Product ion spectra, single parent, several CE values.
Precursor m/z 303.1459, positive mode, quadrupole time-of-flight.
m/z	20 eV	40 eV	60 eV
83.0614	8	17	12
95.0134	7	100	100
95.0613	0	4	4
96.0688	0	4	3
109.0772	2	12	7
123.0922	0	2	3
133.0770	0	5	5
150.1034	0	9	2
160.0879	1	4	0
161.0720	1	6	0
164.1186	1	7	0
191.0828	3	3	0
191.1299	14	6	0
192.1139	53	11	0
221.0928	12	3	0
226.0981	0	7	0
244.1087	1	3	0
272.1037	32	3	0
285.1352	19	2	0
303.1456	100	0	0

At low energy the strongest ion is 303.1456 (C15H19N4O3+), but at high energy 95.0134 (C5H3O2+) outgrows it.
1. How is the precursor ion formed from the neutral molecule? [M+H]+
2. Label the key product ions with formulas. 285.1352 C15H17N4O2+, 272.1037 C14H14N3O3+, 221.0928 C11H13N2O3+, 192.1139 C10H14N3O+, 191.1299 C10H15N4+, 109.0772 C6H9N2+, 95.0134 C5H3O2+, 83.0614 C4H7N2+
3. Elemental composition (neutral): C15H18N4O3
4. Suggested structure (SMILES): Cn1ccnc1C1C(NC(=O)c2ccoc2)CCC(=O)N1C
